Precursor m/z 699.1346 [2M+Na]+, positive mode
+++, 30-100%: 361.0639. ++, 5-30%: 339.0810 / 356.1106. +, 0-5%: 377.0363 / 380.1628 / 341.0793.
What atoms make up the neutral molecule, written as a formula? C15H15FN2O4S
Instrument: Bruker timsTOF Pro 2
CE: 20 eV
CCS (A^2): 230.6
